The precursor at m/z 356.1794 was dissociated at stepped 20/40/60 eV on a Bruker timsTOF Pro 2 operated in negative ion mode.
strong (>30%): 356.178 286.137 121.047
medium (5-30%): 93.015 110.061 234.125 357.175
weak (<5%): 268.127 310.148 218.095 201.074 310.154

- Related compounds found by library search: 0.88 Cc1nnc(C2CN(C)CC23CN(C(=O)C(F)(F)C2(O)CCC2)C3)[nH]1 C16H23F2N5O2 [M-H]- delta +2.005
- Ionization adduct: [M-H]-
- Which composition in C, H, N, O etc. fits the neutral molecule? C17H25F2N3O3
- What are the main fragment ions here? 286.137 C13H18F2N3O2-; 121.047 C5H7F2O-; 93.015 C6H2F-
- Identify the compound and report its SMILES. CCn1ccnc1C(NC(=O)C(F)(F)C1(O)CCC1)C1CCOCC1
